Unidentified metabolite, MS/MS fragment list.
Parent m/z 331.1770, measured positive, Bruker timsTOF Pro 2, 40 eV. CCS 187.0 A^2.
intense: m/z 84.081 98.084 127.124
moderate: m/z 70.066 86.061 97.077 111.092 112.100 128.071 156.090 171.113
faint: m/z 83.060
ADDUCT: [M+H]+
FORMULA: C17H22N4O3
SMILES: n1oc(CN2CCN(CCC(=O)O)CC2)nc1-c1ccc(C)cc1
